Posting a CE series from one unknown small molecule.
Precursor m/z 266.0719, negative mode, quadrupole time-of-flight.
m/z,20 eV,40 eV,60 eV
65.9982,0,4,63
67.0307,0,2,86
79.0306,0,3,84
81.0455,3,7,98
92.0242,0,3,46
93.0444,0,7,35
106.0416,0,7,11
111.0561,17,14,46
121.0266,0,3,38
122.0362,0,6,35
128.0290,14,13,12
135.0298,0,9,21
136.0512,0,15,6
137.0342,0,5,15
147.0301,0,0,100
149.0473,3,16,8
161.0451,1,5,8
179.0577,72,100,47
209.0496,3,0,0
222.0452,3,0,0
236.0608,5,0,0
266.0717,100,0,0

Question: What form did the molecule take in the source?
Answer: [M-H]-
Question: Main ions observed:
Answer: 137.0342 C6H5N2O2-; 136.0512 C6H6N3O-; 128.0290 C4H6N3S-; 122.0362 C5H4N3O-; 111.0561 C5H7N2O-; 106.0416 C5H4N3-; 93.0444 C5H5N2-; 92.0242 C4H2N3-
Question: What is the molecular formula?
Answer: C10H13N5O2S
Question: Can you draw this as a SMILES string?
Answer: CCc1nnc(NC(=O)c2cnn(CCO)c2)s1
